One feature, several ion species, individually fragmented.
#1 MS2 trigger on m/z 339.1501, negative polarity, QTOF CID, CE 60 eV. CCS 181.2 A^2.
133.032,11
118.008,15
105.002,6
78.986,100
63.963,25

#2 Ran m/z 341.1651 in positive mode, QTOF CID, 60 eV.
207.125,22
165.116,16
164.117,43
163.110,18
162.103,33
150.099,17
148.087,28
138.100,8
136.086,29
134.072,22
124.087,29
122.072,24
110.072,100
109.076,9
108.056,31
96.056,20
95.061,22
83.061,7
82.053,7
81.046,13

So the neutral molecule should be 340.1574 from 339.1501 as [M-H]-, 340.1578 from 341.1651 as [M+H]+.
Formula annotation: C15H24N4O3S
Assign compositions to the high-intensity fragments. from the [M+H]+ precursor, 164.117 C9H14N3+, 162.103 C9H12N3+, 124.087 C6H10N3+, 110.072 C5H8N3+, 108.056 C5H6N3+
Give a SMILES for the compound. Cn1nccc1N1CCCC(NC(=O)C2(S(C)(=O)=O)CCC2)C1
